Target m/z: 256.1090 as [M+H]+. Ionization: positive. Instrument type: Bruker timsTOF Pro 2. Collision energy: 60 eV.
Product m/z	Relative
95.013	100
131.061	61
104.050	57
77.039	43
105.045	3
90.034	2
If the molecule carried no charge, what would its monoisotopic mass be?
255.1008
Formula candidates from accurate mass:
C14H13N3O2 (+3.7 ppm), C11H17ClF3N (+6.1 ppm), C9H13F4N3O (+8.8 ppm); 17 CHNOPSFCl formulas within 10 ppm
Which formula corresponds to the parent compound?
C14H13N3O2
Precursor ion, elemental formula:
C14H14N3O2+
Neutral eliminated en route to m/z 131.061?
C6H7NO2
Moieties:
amide, benzene ring, furan, imidazole
Structure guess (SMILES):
n1c(CN(C)C(=O)c2ccoc2)[nH]c2ccccc12
Compound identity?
N-[(1H-1,3-benzodiazol-2-yl)methyl]-N-methylfuran-3-carboxamide
